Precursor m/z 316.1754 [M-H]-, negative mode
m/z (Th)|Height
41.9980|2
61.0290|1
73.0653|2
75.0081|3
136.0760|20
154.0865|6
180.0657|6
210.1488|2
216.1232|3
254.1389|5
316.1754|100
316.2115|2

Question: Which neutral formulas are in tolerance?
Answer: C14H22F3N5 (-0.2 ppm), C15H27NO6 (-3.7 ppm), C13H26F3NO4 (+4.0 ppm), C19H27NOS (+4.2 ppm), C11H23N7O4 (+4.8 ppm); 7 CHNOPSFCl formulas within 5 ppm
Question: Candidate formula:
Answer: C15H27NO6
Question: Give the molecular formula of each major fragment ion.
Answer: 254.1389 C13H20NO4-, 216.1232 C10H18NO4-, 180.0657 C9H10NO3-, 154.0865 C8H12NO2-, 136.0760 C8H10NO-
Question: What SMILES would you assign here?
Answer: O(C(=O)N1CCCC1C(OCOC)C(C)C(=O)O)C(C)(C)C
Question: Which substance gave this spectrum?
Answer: Monomethyl auristatin E intermediate-2
Question: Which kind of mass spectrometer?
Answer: Orbitrap ID-X
Question: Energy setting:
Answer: 20% (normalized)
